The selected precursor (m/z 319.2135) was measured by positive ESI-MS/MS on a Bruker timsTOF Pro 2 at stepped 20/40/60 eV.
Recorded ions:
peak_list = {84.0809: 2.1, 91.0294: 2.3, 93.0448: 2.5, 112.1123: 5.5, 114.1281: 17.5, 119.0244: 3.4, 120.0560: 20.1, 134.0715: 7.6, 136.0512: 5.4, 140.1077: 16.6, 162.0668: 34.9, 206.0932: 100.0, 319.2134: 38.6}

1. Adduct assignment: [M+H]+
2. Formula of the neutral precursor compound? C17H26N4O2
3. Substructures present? aniline nitrogen; urea; pyridine; morpholine; long alkyl chain
4. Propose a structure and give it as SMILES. C1CN(c2ncccc2NC(=O)N2CCCCCCC2)CCO1
